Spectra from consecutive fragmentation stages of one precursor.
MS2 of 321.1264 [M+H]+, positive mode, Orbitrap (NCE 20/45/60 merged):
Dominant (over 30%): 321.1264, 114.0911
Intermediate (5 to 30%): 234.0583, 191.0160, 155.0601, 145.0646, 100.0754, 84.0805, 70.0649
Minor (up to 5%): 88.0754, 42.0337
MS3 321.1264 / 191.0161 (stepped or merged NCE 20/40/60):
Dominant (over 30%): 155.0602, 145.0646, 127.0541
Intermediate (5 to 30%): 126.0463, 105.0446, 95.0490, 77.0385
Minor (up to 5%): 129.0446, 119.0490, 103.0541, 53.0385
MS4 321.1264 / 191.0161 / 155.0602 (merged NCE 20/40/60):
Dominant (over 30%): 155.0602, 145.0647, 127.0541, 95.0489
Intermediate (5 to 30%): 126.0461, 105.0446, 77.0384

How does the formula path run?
C16H21N2O3S+, minus C6H14N2O gives C10H7O2S+
- Neutral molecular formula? C16H20N2O3S
- Structure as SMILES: O=S(=O)(NCCN1CCOCC1)c1ccc2ccccc2c1
